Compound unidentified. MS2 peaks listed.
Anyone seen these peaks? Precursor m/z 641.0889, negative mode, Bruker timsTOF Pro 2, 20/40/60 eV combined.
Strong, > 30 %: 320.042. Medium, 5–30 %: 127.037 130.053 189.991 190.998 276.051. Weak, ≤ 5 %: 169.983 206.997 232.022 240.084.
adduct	[2M-H]-
neutral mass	321.0482
fragments	130.053 C5H8NO3-
formula	C12H13F2NO5S
smiles	O=C(O)C1COCCN1S(=O)(=O)Cc1cccc(F)c1F
name	4-[(2,3-difluorophenyl)methanesulfonyl]morpholine-3-carboxylic acid
